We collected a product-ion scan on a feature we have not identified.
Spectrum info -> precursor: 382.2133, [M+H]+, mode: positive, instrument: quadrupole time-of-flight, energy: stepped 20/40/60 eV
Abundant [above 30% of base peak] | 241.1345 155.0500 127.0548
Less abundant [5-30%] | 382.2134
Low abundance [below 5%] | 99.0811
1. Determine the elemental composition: C22H27N3O3
2. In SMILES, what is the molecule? CC(NC(=O)N1CCN(C(=O)c2cccc3ccccc23)CC1)C1CCCO1
3. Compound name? 4-(naphthalene-1-carbonyl)-N-[1-(oxolan-2-yl)ethyl]piperazine-1-carboxamide
